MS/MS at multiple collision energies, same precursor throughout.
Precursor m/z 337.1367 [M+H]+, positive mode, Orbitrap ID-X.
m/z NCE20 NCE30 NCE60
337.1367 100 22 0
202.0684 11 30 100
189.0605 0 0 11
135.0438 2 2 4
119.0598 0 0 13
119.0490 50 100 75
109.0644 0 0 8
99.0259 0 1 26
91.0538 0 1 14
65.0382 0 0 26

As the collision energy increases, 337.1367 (C20H21N2OS+) gives way to 202.0684 (C12H12NS+) as the dominant ion.
Q: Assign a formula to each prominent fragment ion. 202.0684 C12H12NS+; 189.0605 C11H11NS+; 119.0490 C8H7O+; 91.0538 C7H7+
Molecular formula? C20H20N2OS
Propose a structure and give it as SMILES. Cc1ccc(C(=O)NCCc2sc(-c3ccccc3)nc2C)cc1
Title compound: 4-methyl-N-[2-(4-methyl-2-phenyl-1,3-thiazol-5-yl)ethyl]benzamide
